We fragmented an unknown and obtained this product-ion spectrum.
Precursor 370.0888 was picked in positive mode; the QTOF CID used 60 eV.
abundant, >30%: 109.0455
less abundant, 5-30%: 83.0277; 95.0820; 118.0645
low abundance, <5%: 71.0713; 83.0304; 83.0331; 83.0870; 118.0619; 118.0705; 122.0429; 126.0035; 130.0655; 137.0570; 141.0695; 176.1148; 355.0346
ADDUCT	[M+Na]+
FORMULA	C18H18FNO3S
NAME	2-[(2-fluorophenyl)methanesulfonyl]-1-(1,2,3,4-tetrahydroisoquinolin-2-yl)ethan-1-one
SMILES	O=C(CS(=O)(=O)Cc1ccccc1F)N1CCc2ccccc2C1
